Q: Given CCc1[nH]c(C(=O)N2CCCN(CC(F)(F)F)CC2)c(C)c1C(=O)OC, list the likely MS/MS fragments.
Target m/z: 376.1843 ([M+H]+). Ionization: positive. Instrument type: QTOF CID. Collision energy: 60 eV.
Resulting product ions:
194.082 52 C10H12NO3+
183.111 69 C7H14F3N2+
181.096 6 C9H13N2O2+
164.071 8
162.056 31
155.080 53 C5H10F3N2+
151.064 8
140.069 100 C5H9F3N+
138.092 4
138.053 3 C5H7F3N+
134.061 35
126.054 74 C4H7F3N+
112.038 51 C3H5F3N+
106.066 26
106.047 10 C4H6F2N+
92.032 15 C3H4F2N+
84.081 12 C5H10N+
79.055 21 C6H7+
79.018 15 C5H3O+
77.039 13
CCS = 185.6
